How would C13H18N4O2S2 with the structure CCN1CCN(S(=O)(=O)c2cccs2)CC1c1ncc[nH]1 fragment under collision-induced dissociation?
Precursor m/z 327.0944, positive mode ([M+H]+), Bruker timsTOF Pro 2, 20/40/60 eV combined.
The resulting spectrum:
327.0945 193 C13H19N4O2S2+
261.0539 86
259.0574 728 C10H15N2O2S2+
111.0920 999 C6H11N2+
97.0762 102 C5H9N2+
96.0686 149 C5H8N2+
95.0607 30 C5H7N2+
83.0604 193 C4H7N2+
82.0525 31 C4H6N2+
69.0448 380 C3H5N2+
